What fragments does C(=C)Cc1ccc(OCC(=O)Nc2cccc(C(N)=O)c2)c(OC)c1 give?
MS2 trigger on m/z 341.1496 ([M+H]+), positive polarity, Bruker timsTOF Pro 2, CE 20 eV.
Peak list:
m/z 177.0916; 100% [C11H13O2+] | 149.0715; 86% [C8H9N2O+] | 162.0680; 44% [C10H10O2+] | 324.1228; 37% [C19H18NO4+] | 120.0447; 24% [C7H6NO+] | 164.0833; 14% [C10H12O2+] | 145.0656; 9% [C10H9O+] | 341.1502; 9% [C19H21N2O4+]
